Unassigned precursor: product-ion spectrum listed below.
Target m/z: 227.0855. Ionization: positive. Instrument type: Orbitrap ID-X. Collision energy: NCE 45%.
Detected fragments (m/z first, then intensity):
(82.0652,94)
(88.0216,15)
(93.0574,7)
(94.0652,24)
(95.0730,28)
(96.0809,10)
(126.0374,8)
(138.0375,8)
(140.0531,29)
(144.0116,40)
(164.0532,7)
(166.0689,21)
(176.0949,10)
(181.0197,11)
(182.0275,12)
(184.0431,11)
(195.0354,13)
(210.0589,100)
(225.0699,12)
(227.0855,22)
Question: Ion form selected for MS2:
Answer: [M+H]+
Question: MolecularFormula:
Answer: C10H14N2O2S
Question: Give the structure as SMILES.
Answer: Cc1nc(C2CCNCC2)sc1C(=O)O
